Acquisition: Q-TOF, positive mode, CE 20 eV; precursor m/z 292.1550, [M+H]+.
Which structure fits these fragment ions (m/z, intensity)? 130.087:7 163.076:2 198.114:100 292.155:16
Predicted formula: C16H21NO4. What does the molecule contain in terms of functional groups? carboxylic acid, amide, benzene ring, pyrrolidine. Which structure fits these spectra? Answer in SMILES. CC1(C(=O)O)CCN(C(=O)CCCOc2ccccc2)C1.
